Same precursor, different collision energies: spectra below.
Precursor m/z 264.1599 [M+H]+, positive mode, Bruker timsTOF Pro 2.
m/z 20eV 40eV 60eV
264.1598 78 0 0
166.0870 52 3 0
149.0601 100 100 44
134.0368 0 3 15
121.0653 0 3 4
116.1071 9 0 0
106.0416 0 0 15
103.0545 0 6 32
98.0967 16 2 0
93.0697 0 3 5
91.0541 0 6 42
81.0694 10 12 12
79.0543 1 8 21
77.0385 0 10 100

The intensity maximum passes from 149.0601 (C9H9O2+) at low energy to 77.0385 (C6H5+) at high energy.
1. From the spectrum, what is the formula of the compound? C15H21NO3
2. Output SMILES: CCc1ccc(C(=O)NC2CC(O)C2(C)C)c(O)c1
